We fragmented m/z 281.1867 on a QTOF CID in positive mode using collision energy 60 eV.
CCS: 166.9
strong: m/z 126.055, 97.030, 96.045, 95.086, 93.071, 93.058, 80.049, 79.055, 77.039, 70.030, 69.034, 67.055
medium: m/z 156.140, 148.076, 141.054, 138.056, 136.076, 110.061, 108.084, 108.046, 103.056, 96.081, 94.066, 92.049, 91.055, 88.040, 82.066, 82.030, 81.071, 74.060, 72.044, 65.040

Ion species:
[M+H]+
Determine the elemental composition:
C15H24N2O3
Which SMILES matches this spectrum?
C1CC1(C(=O)NC)C(=O)N1CCOCC(C2CCC2)C1
